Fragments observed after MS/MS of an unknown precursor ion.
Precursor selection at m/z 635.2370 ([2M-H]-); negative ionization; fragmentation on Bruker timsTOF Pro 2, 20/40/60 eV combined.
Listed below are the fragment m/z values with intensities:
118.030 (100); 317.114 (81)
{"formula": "C16H18N2O5", "name": "2-[2-(4-cyanophenoxy)-N-(oxan-4-yl)acetamido]acetic acid", "smiles": "N#Cc1ccc(OCC(=O)N(CC(=O)O)C2CCOCC2)cc1"}
